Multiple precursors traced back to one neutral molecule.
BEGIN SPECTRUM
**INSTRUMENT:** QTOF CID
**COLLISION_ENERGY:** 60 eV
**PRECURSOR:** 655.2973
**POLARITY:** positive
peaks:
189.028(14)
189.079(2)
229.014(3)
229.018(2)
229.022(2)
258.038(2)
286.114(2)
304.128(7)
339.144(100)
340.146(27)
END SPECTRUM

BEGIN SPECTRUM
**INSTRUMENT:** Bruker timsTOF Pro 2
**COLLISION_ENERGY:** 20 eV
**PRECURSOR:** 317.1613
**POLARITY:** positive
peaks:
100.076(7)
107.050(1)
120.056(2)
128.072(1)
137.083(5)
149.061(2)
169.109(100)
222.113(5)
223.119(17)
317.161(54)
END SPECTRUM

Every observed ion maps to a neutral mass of 316.1540 from 655.2973 as [2M+Na]+, 316.1540 from 317.1613 as [M+H]+.
Question: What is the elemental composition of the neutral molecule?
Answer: C16H20N4O3
Question: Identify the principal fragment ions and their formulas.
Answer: from the [2M+Na]+ precursor, 339.144 C16H20N4NaO3+
Question: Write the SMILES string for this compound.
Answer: COC1CC(c2ncn[nH]2)N(C(=O)CCOc2ccccc2)C1
